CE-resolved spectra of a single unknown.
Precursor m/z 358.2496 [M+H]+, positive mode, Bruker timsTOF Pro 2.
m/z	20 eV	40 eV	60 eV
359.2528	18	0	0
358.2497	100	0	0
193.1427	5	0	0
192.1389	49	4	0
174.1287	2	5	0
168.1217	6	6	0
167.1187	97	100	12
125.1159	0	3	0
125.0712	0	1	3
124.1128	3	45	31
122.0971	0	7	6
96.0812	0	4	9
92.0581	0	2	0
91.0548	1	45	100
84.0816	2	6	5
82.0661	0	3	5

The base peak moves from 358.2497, C21H32N3O2+, at the lowest energy to 91.0548, C7H7+, at the highest.
- Assigned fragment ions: 192.1389 C12H18NO+, 167.1187 C9H15N2O+, 124.1128 C8H14N+, 91.0548 C7H7+
- Which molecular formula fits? C21H31N3O2
- Structure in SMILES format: C1(NC(=O)N2CCC(OCc3ccccc3)CC2)CCN(C2CC2)CC1
